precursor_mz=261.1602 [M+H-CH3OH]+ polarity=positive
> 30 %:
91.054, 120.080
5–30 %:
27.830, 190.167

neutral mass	292.1787
candidate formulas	C16H24N2O3 (+1.5 ppm), C11H25ClN6O (+4.5 ppm), C10H25N6O2P (+5.1 ppm), C16H27ClF2 (+7.5 ppm), C14H23F3N2O (+9.9 ppm); 13 CHNOPSFCl formulas within 10 ppm
formula	C16H24N2O3
fragments	120.080 C8H10N+, 91.054 C7H7+
diagnostic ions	91.054 = benzyl/tropylium
smiles	COCc1ccccc1CNC(=O)NC1CCOC(C)C1
instrument	Bruker timsTOF Pro 2
collision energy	40 eV
